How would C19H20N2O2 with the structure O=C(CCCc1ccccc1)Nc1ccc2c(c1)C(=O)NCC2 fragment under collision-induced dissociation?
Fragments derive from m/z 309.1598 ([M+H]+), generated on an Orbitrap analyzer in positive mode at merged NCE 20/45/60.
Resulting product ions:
91.054 51
103.054 2
118.065 4
120.080 79
129.070 13
132.044 3
134.060 2
145.076 3
146.060 3
147.080 12
161.071 2
163.087 50
309.160 100
